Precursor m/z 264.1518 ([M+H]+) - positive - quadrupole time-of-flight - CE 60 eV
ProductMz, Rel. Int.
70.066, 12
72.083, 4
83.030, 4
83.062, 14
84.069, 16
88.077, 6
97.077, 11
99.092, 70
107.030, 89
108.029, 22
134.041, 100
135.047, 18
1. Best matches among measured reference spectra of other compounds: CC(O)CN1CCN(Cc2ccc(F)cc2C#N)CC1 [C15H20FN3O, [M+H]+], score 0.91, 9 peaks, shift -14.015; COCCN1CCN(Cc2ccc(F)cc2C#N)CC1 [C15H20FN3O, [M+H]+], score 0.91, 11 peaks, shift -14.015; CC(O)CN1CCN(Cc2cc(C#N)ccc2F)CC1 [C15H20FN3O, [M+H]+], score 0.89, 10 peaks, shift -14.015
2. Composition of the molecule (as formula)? C14H18FN3O
3. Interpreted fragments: 134.041 C8H5FN+, 107.030 C7H4F+, 99.092 C5H11N2+, 84.069 C4H8N2+, 83.062 C4H7N2+
4. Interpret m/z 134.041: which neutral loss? C6H14N2O
5. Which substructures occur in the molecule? alcohol, tertiary amine, nitrile, benzene ring, piperazine, aryl fluoride
6. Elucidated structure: N#Cc1cc(F)ccc1CN1CCN(CCO)CC1
